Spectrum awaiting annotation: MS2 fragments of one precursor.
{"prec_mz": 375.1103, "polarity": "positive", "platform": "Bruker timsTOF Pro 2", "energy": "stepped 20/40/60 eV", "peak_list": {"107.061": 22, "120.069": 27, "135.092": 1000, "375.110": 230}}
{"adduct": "[M+H]+", "formula": "C15H17F3N4O2S", "smiles": "CN(Cc1cn2c(n1)CCCC2)S(=O)(=O)c1ccc(C(F)(F)F)nc1"}
